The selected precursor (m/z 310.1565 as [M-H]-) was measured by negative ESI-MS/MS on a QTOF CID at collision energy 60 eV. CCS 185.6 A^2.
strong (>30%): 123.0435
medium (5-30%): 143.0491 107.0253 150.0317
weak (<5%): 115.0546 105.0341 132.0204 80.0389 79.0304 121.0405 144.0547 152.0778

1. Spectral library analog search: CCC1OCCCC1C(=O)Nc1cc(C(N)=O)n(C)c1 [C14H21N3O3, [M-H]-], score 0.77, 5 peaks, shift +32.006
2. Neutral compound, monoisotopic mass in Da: 311.1634
3. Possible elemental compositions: C11H21N9S (-0.9 ppm), C9H23FN7O2P (+0.9 ppm), C18H21N3O2 (+1.3 ppm), C11H26FN5S2 (+7.7 ppm); 26 CHNOPSFCl formulas within 10 ppm
4. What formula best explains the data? C18H21N3O2
5. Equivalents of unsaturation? 10
6. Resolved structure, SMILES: Cn1cc(NC(=O)CC2CCCc3ccccc32)cc1C(N)=O
